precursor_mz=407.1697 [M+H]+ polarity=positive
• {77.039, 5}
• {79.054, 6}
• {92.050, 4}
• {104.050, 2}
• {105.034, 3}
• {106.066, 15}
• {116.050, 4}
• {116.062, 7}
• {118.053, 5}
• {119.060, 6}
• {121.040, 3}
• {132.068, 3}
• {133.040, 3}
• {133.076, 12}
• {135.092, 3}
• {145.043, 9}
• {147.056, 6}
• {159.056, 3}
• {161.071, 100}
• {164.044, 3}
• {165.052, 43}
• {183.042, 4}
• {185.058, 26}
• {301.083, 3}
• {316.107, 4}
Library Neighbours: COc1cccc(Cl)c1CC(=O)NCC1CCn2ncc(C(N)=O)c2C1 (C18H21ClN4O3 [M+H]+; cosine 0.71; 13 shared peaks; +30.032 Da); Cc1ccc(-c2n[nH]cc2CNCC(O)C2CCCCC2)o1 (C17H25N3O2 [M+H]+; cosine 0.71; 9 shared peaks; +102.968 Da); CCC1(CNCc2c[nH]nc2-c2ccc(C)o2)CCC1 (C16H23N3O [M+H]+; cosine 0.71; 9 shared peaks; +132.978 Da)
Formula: C20H21F3N4O2
Fragments: 185.058 C10H8F3+; 165.052 C10H7F2+; 161.071 C9H9N2O+; 133.076 C8H9N2+; 106.066 C7H8N+
Smiles: NC(=O)c1cnn2c1CC(CNC(=O)C1(c3cccc(C(F)(F)F)c3)CC1)CC2
Instrument: Bruker timsTOF Pro 2
Collision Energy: 60 eV
Ccs: 193.6
